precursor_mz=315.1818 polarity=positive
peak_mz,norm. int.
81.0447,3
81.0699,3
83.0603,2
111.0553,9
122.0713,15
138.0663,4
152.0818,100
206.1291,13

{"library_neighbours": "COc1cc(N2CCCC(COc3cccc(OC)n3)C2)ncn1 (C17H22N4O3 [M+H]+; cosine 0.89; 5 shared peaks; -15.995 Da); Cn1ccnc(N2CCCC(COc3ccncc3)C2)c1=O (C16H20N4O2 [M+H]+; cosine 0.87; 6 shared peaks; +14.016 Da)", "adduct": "[M+H]+", "formula": "C17H22N4O2", "fragments": "206.1291 C11H16N3O+, 152.0818 C7H10N3O+, 122.0713 C6H8N3+", "smiles": "c1cnc(OC)c(N2CCCC(COc3ccnc(C)c3)C2)n1", "name": "2-methoxy-3-(3-{[(2-methylpyridin-4-yl)oxy]methyl}piperidin-1-yl)pyrazine", "instrument": "Orbitrap ID-X", "collision_energy": "NCE 60"}
